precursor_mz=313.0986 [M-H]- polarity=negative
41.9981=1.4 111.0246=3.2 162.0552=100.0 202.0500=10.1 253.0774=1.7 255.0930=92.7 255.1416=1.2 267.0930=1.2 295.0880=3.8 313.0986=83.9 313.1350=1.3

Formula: C17H15FN2O3
Fragments: 295.0880 C17H12FN2O2-, 255.0930 C15H12FN2O-, 202.0500 C11H8NO3-, 162.0552 C9H8NO2-
Rdbe: 11
Smiles: O=C(COc1cccc2c1CCNC2=O)Nc1ccc(F)cc1
Instrument: Orbitrap ID-X
Collision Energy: NCE 20
